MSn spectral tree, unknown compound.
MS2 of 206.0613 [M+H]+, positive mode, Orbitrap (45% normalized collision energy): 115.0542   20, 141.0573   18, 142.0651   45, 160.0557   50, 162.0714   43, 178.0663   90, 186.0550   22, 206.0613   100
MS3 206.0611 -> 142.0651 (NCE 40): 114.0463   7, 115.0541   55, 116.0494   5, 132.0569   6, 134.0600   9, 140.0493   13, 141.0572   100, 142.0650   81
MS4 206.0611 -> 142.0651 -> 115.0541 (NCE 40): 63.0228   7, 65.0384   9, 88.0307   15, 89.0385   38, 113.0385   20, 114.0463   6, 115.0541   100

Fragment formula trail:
C11H9FNO2+ -(CHFO2)-> C10H8N+ -(CHN)-> C9H7+
Q: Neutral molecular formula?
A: C11H8FNO2
Q: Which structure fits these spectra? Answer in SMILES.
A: Cc1cc(F)c2ncc(C(=O)O)cc2c1
